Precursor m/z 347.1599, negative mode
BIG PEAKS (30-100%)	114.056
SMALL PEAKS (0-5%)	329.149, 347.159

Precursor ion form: [M-H]-
Neutral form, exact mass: 348.1685
Formula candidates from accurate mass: C13H25ClN6O3 (-1.4 ppm), C18H24N2O5 (-3.9 ppm), C21H26ClFO (+4.5 ppm); 28 CHNOPSFCl formulas within 5 ppm
Formula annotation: C18H24N2O5
How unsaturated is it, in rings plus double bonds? 8
What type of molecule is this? Amino acids, peptides, and analogues
What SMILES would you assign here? CC(NC(CCc1ccccc1)C(=O)O)C(=O)N1CCCC1C(=O)O
What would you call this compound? Enalaprilat
Instrument: Orbitrap ID-X
Collision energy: 20% (normalized)
